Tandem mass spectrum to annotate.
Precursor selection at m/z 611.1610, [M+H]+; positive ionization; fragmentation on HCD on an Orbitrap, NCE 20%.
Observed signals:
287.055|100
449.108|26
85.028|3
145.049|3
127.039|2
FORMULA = C27H30O16
CLASS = Phenylpropanoids and polyketides > Flavonoids
NP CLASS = Shikimates and Phenylpropanoids > Flavonoids
SMILES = c1(O)ccc(-c2oc3cc(OC4OC(CO)C(O)C(O)C4O)cc(O)c3c(=O)c2OC2OC(CO)C(O)C(O)C2O)cc1
REPORTED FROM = Vicia faba, Trigonella foenum-graecum, Wisteria floribunda and 11 more
